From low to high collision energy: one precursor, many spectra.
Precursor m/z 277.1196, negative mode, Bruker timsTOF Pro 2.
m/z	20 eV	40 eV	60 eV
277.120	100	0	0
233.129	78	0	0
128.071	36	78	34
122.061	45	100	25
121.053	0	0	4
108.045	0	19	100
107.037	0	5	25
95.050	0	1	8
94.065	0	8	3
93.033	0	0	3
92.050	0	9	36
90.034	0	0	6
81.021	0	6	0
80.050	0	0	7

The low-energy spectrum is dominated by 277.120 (C14H17N2O4-), the high-energy spectrum by 108.045 (C6H6NO-).
1. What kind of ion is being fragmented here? [M-H]-
2. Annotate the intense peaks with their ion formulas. 233.129 C13H17N2O2-, 128.071 C6H10NO2-, 122.061 C7H8NO-, 108.045 C6H6NO-, 92.050 C6H6N-
3. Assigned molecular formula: C14H18N2O4
4. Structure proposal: Cc1cccn(CC(=O)N2CCCC(C(=O)O)C2)c1=O
5. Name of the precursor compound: 1-[2-(3-methyl-2-oxo-1,2-dihydropyridin-1-yl)acetyl]piperidine-3-carboxylic acid
